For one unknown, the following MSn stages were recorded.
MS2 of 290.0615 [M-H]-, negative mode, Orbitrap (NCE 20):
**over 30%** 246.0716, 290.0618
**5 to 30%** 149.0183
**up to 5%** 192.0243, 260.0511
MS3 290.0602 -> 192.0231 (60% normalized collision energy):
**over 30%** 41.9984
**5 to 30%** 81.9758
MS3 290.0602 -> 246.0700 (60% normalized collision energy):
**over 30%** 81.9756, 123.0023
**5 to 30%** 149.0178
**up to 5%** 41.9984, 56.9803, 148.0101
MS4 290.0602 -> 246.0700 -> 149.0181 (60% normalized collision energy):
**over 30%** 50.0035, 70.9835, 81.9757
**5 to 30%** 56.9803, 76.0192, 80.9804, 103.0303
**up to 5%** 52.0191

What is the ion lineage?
C13H12N3O3S- -(C5H6O2)-> C8H6N3OS-
C13H12N3O3S- -(CO2)-> C12H12N3OS- -(C5H7NO)-> C7H5N2S-
Q: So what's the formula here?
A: C13H13N3O3S
Q: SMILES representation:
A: Cc1nsc2ncc(C(=O)N3CCC(C(=O)O)C3)cc12
Q: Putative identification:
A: 1-{3-methyl-[1,2]thiazolo[5,4-b]pyridine-5-carbonyl}pyrrolidine-3-carboxylic acid
